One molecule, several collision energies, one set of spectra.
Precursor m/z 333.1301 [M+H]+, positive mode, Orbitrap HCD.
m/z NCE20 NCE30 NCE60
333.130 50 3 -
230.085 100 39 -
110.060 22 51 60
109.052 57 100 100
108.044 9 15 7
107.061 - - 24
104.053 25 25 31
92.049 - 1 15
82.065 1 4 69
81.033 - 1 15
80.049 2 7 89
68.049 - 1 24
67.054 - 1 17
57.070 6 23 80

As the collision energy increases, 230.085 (C10H16NO3S+) gives way to 109.052 (C6H7NO+) as the dominant ion.
FORMULA: C14H24N2O3S2
SMILES: o1ccc(C(CNS(=O)(=O)CC(C)C)N2CCSCC2)c1
